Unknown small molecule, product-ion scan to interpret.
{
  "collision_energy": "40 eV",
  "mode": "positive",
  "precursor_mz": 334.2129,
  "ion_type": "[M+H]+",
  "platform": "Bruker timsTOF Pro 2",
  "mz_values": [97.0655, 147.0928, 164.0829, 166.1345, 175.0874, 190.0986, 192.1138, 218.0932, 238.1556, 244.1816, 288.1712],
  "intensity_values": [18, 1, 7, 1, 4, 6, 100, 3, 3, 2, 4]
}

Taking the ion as [M+H]+, the neutral mass is 334.2129 - 1.0073 = 333.2056 Da.
Neutral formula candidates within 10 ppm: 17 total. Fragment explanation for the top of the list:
C18H27N3O3 +1.1 ppm, 100%
C15H28FN3O4 -2.3 ppm, 100%
C16H32NO4P -3.8 ppm, 100%
C17H32ClNO3 -4.3 ppm, 100%
Rather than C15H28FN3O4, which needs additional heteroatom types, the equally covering C18H27N3O3 is selected (+1.1 ppm, RDBE 7).
Fragments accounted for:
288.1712 C16H22N3O2+, loss of ethanol (C2H6O)
238.1556 C12H20N3O2+, loss of C6H8O
218.0932 C11H12N3O2+, loss of C7H16O
192.1138 C10H14N3O+, loss of C8H14O2
190.0986 C10H12N3O+, loss of C8H16O2
175.0874 C10H11N2O+, loss of C8H17NO2
97.0655 C6H9O+, loss of C12H19N3O2
Fragment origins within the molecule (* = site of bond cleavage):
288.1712 *C(=O)c1[nH]c(C2CCN(C(=O)C3CC3(C)C)CC2)nc1C
238.1556 *N1CCC(c2nc(C)c(C(=O)OCC)[nH]2)CC1
218.0932 *C(=O)c1[nH]c(C2CCN(C(*)=O)CC2)nc1C
97.0655 *C(=O)C1CC1(C)C
The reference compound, CCOC(=O)c1[nH]c(C2CCN(C(=O)C3CC3(C)C)CC2)nc1C, has the formula C18H27N3O3.
